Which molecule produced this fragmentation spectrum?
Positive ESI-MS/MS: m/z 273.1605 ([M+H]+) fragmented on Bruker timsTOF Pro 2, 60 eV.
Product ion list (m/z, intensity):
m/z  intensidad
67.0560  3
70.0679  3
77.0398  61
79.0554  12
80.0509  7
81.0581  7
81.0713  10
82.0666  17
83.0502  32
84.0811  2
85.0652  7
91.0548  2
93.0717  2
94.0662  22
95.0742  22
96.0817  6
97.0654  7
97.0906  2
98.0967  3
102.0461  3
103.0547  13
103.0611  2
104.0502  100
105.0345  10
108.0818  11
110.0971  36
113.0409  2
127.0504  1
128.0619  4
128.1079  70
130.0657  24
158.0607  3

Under [M+H]+, neutral M equals 273.1605 - 1.0073 = 272.1532 Da.
Note: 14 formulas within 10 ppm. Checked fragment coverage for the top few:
C9H20N8S +0.2 ppm, 66%
C13H21FN2O3 -1.5 ppm, 67%
C16H20N2O2 +2.7 ppm, 97%
C9H17FN8O +8.4 ppm, 94%
Most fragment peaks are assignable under C16H20N2O2, so it is kept (+2.7 ppm, RDBE 8).
Can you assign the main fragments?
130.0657 C9H8N+, loss of C7H13NO2
128.1079 C7H14NO+, loss of C9H7NO
110.0971 C7H12N+, loss of C9H9NO2
83.0502 C5H7O+, loss of C11H14N2O
77.0398 C6H5+, loss of C10H16N2O2; phenyl
Fragment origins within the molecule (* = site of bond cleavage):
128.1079 *CN1CCC(CO)CC1
110.0971 *CC1CCN(C*)CC1
77.0398 *c1ccccc1
Pretty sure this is C1CN(Cc2cc(-c3ccccc3)no2)CCC1CO - formula checks out as C16H20N2O2.
